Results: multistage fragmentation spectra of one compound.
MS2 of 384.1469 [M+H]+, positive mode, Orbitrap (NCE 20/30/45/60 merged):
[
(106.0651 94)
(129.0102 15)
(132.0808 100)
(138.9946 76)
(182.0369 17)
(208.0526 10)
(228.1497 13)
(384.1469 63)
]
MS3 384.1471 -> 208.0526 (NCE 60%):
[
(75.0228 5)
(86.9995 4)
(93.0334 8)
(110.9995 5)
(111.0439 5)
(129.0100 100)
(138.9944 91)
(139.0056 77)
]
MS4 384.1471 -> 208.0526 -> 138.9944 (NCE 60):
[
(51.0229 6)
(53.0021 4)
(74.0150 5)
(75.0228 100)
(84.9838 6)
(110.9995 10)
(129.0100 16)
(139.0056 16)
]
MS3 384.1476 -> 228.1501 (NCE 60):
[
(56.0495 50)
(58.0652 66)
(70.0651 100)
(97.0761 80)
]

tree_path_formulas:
C21H23ClN3O2+ -(C10H12N2O)-> C11H11ClNO+ -(C4H7N)-> C7H4ClO+
C21H23ClN3O2+ -(C7H5ClO2)-> C14H18N3+
- what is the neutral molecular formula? C21H22ClN3O2
- Structure, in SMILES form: O=C1Nc2ccccc2CCC1N1CCN(C(=O)c2cccc(Cl)c2)CC1
